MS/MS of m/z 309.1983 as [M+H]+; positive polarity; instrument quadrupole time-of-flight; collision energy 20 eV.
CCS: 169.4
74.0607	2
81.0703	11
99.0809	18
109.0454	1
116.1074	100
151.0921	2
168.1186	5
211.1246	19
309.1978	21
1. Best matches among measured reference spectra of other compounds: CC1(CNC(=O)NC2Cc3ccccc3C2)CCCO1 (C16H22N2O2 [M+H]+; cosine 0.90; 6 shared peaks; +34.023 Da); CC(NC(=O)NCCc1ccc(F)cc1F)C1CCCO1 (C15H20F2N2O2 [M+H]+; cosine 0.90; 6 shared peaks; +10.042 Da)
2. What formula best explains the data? C17H25FN2O2
3. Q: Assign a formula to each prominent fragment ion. 211.1246 C11H16FN2O+, 116.1074 C6H14NO+, 99.0809 C6H11O+
4. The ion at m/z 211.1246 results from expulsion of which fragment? C6H10O
5. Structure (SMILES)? CC1CC(NC(=O)NCC(C)(C)c2cccc(F)c2)CCO1
